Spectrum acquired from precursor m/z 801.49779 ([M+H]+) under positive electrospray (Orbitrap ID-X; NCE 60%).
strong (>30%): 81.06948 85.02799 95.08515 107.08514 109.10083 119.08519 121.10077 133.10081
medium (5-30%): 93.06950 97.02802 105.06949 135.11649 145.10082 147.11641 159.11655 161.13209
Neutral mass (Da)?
800.4922
Which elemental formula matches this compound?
C42H72O14
Major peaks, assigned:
133.10081 C10H13+, 119.08519 C9H11+, 107.08514 C8H11+, 95.08515 C7H11+, 85.02799 C4H5O2+
Calc. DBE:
7
Best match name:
Mogroside II-A
Candidate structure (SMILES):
CC(CCC(OC1OC(CO)C(O)C(O)C1OC1OC(CO)C(O)C(O)C1O)C(C)(C)O)C1CCC2(C)C3CC=C4C(CCC(O)C4(C)C)C3(C)C(O)CC12C
